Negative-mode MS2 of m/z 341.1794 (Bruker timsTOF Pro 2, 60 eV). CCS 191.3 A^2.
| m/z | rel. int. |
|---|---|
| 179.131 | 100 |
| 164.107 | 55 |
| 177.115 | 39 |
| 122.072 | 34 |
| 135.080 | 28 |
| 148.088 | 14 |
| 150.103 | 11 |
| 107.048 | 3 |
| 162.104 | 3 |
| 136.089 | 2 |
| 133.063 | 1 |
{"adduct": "[M-H]-", "neutral_mass": "342.1856", "precursor_ion": "C19H22FN4O-", "fragments": "179.131 C9H15N4-, 177.115 C9H13N4-, 150.103 C8H12N3-, 148.088 C8H10N3-, 135.080 C9H11O-, 122.072 C6H8N3-", "formula": "C19H23FN4O", "rdbe": "10", "groups": "amide, benzene ring, piperidine, aryl fluoride", "smiles": "CCc1nc(C2CCN(C(=O)C3CCc4cc(F)ccc43)CC2)n[nH]1"}
